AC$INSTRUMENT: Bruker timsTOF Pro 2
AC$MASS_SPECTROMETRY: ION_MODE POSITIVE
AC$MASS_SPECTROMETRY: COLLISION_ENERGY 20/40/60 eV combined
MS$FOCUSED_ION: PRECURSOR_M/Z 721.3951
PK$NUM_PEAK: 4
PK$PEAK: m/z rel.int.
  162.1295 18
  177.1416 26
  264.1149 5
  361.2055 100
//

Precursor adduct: [2M+H]+. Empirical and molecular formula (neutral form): C22H24N4O. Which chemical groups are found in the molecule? amide, benzene ring. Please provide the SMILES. C1CCCCN(C(=O)c2cnnc(-c3ccccc3)c2)C1c1cccn1C.
